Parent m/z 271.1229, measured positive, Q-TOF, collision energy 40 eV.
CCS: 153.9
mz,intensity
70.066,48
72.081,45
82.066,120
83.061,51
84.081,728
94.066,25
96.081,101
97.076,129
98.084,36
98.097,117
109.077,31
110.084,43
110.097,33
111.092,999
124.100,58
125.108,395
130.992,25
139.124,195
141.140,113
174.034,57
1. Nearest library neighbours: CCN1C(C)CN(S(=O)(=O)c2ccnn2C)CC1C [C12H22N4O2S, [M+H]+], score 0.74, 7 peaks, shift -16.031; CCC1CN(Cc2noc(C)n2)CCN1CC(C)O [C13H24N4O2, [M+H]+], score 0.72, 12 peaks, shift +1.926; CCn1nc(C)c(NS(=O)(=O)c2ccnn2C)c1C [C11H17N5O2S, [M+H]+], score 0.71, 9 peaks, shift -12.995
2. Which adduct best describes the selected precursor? [M+H]+
3. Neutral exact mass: 270.1150
4. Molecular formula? C11H18N4O2S
5. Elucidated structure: CC1CN(C2CC2)CCN1S(=O)(=O)c1ncc[nH]1
